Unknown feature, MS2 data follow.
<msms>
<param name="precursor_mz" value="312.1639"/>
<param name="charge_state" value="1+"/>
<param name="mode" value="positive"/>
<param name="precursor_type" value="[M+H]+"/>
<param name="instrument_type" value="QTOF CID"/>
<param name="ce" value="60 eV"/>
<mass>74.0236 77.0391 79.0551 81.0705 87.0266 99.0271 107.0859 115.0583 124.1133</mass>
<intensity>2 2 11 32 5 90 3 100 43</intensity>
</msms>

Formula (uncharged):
C16H25NO3S
In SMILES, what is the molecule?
O=C(O)C1CC2CCCCC2N1C(=O)CC1CCSCC1
